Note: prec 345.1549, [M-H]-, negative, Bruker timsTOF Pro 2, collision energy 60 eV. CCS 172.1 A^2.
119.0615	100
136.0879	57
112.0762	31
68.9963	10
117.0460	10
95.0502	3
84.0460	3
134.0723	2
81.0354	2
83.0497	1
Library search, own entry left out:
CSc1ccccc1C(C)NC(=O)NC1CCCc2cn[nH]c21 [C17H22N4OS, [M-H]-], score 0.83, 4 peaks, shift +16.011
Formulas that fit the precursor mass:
C10H27N4O7P (+1.3 ppm), C15H21F3N4O2 (+1.5 ppm), C13H26N6OS2 (+3.5 ppm), C10H22N10O2S (-7.6 ppm), C10H28ClN6O3P (-7.9 ppm); 59 CHNOPSFCl formulas within 10 ppm
What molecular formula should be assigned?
C15H21F3N4O2
What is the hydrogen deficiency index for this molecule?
6
Enter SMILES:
c12cn[nH]c1C(NC(=O)N1CCCC(O)(C(F)(F)F)CC1)CCC2
